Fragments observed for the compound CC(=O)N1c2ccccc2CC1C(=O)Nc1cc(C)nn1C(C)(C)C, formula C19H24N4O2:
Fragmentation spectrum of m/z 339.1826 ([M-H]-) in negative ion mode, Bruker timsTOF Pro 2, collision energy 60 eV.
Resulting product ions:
96.0560	100	C4H6N3-
116.0503	24	C8H6N-
122.0358	10	C5H4N3O-
144.0455	5	C9H6NO-
241.1080	5	C13H13N4O-
